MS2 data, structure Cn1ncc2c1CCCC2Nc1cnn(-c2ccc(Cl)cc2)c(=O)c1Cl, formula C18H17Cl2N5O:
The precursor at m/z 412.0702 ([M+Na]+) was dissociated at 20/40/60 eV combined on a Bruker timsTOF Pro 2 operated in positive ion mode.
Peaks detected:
strong (above 30% of base peak) | 412.0706 277.9868 135.0928
